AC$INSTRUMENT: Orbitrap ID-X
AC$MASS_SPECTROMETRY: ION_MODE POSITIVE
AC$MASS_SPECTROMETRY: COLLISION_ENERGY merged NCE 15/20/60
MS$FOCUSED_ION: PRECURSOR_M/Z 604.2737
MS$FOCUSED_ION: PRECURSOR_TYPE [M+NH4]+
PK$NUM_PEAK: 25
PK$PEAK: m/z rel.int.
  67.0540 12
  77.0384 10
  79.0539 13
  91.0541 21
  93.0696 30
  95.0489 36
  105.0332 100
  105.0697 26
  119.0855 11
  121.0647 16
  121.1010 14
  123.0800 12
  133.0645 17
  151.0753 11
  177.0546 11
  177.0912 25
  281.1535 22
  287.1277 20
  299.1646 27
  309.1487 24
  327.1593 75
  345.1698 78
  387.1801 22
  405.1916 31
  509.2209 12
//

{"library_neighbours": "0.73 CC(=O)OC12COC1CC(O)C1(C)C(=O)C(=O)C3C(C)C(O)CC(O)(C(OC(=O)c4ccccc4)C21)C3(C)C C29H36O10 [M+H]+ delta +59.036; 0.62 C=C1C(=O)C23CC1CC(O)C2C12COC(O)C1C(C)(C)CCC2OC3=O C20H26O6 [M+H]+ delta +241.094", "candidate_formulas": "C30H39ClF4N2OS (-1.5 ppm), C31H38O11 (-2.6 ppm), C26H37F3N6O2S2 (+4.6 ppm); 301 CHNOPSFCl formulas within 5 ppm", "formula": "C31H38O11", "fragments": "405.1916 C22H29O7+, 345.1698 C20H25O5+, 327.1593 C20H23O4+, 299.1646 C19H23O3+, 105.0697 C8H9+, 105.0332 C7H5O+, 95.0489 C6H7O+, 93.0696 C7H9+"}
